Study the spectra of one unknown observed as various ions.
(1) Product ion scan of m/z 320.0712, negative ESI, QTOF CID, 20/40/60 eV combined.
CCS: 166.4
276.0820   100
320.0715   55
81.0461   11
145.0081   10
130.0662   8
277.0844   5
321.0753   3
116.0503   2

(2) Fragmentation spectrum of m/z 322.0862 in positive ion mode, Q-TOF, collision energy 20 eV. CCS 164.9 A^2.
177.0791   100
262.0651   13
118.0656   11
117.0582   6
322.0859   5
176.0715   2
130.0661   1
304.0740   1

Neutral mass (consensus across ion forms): 321.0785 from 320.0712 as [M-H]-, 321.0789 from 322.0862 as [M+H]+
1. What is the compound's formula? C14H15N3O4S
2. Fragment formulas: from the [M+H]+ precursor, 262.0651 C12H12N3O2S+; 177.0791 C10H11NO2+; 118.0656 C8H8N+; 117.0582 C8H7N+
3. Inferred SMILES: Cn1ccc(S(=O)(=O)N2CC(CC(=O)O)c3ccccc32)n1
